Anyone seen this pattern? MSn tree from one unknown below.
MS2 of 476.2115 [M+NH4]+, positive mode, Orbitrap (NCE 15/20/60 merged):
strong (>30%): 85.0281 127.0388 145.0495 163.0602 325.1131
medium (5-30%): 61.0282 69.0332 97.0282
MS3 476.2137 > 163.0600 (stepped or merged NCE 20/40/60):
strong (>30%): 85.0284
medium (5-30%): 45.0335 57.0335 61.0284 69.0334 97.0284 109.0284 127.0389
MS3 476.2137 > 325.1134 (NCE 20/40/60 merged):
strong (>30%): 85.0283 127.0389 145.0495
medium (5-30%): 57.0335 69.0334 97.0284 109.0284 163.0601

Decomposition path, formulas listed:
C21H34NO11+ -(C15H23NO6)-> C6H11O5+
C21H34NO11+ -(C9H13NO)-> C12H21O10+
Question: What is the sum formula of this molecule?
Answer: C21H30O11
Question: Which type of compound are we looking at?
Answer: Organic oxygen compounds > Organooxygen compounds > Carbohydrates and carbohydrate conjugates
Question: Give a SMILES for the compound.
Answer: O1C(CO)C(O)C(O)C(O)C1OCC1OC(Oc2ccc(CC=C)cc2)C(O)C(O)C1O
